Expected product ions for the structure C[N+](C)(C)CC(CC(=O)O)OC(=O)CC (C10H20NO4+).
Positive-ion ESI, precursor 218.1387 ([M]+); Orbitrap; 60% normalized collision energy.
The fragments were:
{85.0282, 100} {84.0807, 3} {60.0807, 7} {57.0334, 13}
